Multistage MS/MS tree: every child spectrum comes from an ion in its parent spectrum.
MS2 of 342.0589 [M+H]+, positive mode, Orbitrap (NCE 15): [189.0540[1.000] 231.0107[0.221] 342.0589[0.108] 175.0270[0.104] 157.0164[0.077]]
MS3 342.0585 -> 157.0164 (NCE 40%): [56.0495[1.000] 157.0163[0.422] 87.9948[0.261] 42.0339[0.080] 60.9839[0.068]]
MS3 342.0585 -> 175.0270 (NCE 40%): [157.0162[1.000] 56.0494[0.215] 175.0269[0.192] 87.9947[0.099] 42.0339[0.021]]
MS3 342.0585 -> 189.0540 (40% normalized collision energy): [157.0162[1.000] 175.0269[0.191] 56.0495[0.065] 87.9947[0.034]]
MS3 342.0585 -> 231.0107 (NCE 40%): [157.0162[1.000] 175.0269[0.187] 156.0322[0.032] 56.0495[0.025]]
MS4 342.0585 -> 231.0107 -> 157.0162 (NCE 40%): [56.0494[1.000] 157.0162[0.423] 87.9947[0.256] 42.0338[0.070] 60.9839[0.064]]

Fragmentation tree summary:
C13H14ClFN5OS+ -(C7H8FN3S)-> C6H6ClN2O+
C13H14ClFN5OS+ -(C7H4FNS)-> C6H10ClN4O+
C13H14ClFN5OS+ -(C6H6FN)-> C7H8ClN4OS+ -(CH2N2S)-> C6H6ClN2O+
Question: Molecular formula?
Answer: C13H13ClFN5OS
Question: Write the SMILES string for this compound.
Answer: Cc1c(Cl)c(C(=O)NNC(=S)Nc2ccc(F)cc2)nn1C
